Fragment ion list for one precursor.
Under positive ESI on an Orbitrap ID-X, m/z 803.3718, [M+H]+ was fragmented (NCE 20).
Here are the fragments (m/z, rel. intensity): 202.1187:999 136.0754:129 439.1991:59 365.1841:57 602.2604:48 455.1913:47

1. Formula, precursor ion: C40H51N8O10+
2. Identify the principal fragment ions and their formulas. 602.2604 C32H36N5O7+; 202.1187 C8H16N3O3+; 136.0754 C8H10NO+
3. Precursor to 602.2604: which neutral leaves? C8H15N3O3
4. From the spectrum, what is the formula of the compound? C40H50N8O10
5. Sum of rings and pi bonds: 20
6. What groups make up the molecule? amide; phenol; alcohol; primary amine; benzene ring; pyrrolidine
7. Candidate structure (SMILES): CC(NC(=O)C(N)Cc1ccc(O)cc1)C(=O)NC(Cc1ccccc1)C(=O)NCC(=O)NC(Cc1ccc(O)cc1)C(=O)N1CCCC1C(=O)NC(CO)C(N)=O
8. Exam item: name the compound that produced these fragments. Dermorphin
9. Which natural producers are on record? Agalychnis callidryas
